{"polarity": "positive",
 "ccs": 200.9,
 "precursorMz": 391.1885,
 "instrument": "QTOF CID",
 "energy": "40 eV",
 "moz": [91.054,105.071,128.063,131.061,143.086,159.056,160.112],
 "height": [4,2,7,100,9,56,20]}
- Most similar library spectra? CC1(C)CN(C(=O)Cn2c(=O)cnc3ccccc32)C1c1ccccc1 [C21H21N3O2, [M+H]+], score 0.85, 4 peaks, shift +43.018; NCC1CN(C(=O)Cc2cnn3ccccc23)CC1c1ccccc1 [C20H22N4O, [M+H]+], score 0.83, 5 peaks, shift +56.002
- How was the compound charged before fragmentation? [M+H]+
- Mass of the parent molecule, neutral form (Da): 390.1804
- Formulas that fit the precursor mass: C15H27ClF4N4O (+0.7 ppm), C21H22N6O2 (+2.0 ppm), C17H27FN2O7 (+2.5 ppm), C14H31FN2O7S (-6.1 ppm), C15H33ClFN2O4P (-9.8 ppm); 103 CHNOPSFCl formulas within 10 ppm
- Predicted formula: C21H22N6O2
- Identify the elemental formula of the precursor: C21H23N6O2+
- Best-matching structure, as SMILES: NC(=O)C1(c2ccccc2)CCN(C(=O)Cc2ccc(-n3cnnn3)cc2)CC1
